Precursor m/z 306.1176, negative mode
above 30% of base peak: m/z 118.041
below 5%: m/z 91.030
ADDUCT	[M-H]-
FORMULA	C14H15F2N5O
SMILES	O=C(NC1CCC(F)(F)CC1)c1cccnc1-n1cncn1
INSTRUMENT	Orbitrap ID-X
COLLISION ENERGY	60% (normalized)
